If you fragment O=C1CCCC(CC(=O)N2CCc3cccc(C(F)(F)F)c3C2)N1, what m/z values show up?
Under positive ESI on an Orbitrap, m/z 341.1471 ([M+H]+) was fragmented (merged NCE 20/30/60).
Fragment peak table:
m/z 55.0176: 388 C3H3O+ / 55.0540: 43 C4H7+ / 70.0648: 212 C4H8N+ / 98.0598: 1000 C5H8NO+ / 140.0705: 186 C7H10NO2+ / 162.0713: 38 C10H9FN+ / 165.0510: 44 C10H7F2+ / 182.0776: 479 C10H10F2N+ / 202.0838: 477 C10H11F3N+ / 224.0882: 227 C12H12F2NO+ / 244.0944: 481 C12H13F3NO+ / 341.1469: 662 C17H20F3N2O2+.
